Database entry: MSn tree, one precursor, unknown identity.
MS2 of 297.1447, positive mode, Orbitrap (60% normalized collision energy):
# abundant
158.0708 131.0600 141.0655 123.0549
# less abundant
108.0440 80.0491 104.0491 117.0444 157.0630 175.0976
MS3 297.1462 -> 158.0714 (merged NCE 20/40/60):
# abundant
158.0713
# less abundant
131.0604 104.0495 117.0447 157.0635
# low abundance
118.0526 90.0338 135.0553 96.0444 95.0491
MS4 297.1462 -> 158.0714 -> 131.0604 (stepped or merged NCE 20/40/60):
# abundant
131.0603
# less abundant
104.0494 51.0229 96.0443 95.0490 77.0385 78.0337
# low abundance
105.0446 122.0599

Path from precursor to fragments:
C15H17N6O+ -(C6H9N3O)-> C9H8N3+ -(CHN)-> C8H7N2+
Adduct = [M+H]+
Formula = C15H16N6O
Smiles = CCc1cc(C(=O)NCc2cccnc2-n2ccnc2)n[nH]1
